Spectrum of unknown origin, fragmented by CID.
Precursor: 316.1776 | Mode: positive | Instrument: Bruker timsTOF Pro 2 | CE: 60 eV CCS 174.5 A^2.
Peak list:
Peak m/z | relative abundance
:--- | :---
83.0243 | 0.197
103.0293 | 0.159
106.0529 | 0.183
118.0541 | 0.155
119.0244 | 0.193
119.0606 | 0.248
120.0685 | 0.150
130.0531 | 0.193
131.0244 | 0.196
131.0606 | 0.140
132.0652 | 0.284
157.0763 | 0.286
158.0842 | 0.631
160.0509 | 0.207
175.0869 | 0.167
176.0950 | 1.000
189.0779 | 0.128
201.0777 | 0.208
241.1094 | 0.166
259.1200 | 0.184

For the [M+H]+ case the neutral comes to 316.1776 - 1.0073 = 315.1703 Da.
Q: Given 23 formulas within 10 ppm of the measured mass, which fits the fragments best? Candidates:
C13H22FN5O3 -1.1 ppm, 60%
C16H21N5O2 +2.5 ppm, 97%
C14H26N3O3P -2.7 ppm, 67%
C11H22ClN9 +5.2 ppm, 63%
Best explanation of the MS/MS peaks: C16H21N5O2 (+2.5 ppm, RDBE 9).
Key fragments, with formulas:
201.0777 C10H9N4O+, loss of C6H13NO
160.0509 C8H6N3O+, loss of C8H16N2O
158.0842 C10H10N2+, loss of C6H12N3O2
157.0763 C10H9N2+, loss of C6H13N3O2
119.0606 C7H7N2+, loss of C9H15N3O2
Give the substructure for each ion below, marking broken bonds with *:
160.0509 *c1ncccc1-c1nc(C)no1
Conclusion: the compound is Cc1noc(-c2cccnc2N2CCC3OCCN(C)C3C2)n1, formula C16H21N5O2.
